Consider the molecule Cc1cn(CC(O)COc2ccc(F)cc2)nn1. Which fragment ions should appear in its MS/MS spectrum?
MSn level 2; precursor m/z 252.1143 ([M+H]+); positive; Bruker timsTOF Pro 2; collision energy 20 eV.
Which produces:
Ion m/z	RelativeIntensity [%]
84.0564	60
97.0643	5
123.0609	8
125.0404	13
139.0559	4
140.0822	12
151.0559	13
252.1151	100
